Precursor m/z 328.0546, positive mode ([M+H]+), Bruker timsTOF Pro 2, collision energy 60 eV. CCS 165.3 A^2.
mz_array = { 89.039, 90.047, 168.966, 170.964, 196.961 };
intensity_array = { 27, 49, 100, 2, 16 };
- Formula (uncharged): C14H18BrNO3
- Major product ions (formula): 168.966 C7H6Br+, 90.047 C7H6+, 89.039 C7H5+
- What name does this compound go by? [(2S,4S)-1-(5-bromo-2-methylbenzoyl)-4-methoxypyrrolidin-2-yl]methanol
- Candidate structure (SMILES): COC1CC(CO)N(C(=O)c2cc(Br)ccc2C)C1
